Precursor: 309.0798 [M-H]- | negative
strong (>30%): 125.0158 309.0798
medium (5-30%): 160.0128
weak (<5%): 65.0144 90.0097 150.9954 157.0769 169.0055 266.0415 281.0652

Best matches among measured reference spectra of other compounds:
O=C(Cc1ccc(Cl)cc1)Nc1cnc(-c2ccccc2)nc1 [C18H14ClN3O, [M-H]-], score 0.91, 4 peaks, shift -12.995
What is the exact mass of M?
310.0873
Candidate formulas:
C13H20F2O2S2 (-0.7 ppm), C18H15ClN2O (-0.7 ppm), C12H16F2O7 (+2.2 ppm); 28 CHNOPSFCl formulas within 5 ppm
Q: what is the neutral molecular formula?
C18H15ClN2O
What's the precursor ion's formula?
C18H14ClN2O-
Which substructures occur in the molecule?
amide; benzene ring; pyridine; aryl chloride
Best-matching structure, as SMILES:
c1cc(CC(=O)Nc2cccc3nc(C)ccc23)ccc1Cl
Name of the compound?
2-(4-chlorophenyl)-N-(2-methylquinolin-5-yl)acetamide
MS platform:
Orbitrap ID-X, MSn scans merged into one pseudo-MS2
Collision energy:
merged NCE 20/30/40/60
